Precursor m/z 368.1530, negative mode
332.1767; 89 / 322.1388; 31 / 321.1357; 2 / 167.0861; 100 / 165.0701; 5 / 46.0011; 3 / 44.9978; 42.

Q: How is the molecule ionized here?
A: [M+Cl]-
Q: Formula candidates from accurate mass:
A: C21H23N3O (-1.5 ppm), C16H23F4N3 (+2.4 ppm), C13H25ClFN7 (-2.4 ppm), C15H28ClF4N (-3.1 ppm), C10H25F2N5O5 (+3.7 ppm); 11 CHNOPSFCl formulas within 5 ppm
Q: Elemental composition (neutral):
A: C21H23N3O
Q: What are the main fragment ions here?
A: 332.1767 C21H22N3O-, 167.0861 C13H11-, 165.0701 C13H9-
Q: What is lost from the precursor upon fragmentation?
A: ClH (hydrogen chloride) to 332.1767
Q: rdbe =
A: 12
Q: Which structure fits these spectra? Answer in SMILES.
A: Cc1cc(NC(=O)C(c2ccccc2)c2ccccc2)n(C(C)C)n1
Q: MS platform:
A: Orbitrap ID-X
Q: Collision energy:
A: stepped or merged NCE 15/20/60
